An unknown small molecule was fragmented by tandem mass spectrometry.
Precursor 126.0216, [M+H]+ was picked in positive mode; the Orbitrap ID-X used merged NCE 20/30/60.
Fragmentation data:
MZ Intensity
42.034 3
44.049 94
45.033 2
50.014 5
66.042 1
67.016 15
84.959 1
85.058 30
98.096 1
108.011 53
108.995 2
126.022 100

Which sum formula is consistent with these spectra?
C2H7NO3S
Exam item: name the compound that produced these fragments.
taurine
In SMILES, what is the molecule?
NCCS(=O)(=O)O
What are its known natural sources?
Homo sapiens, Artemisia herba-alba, Mus musculus, Escherichia coli, among others
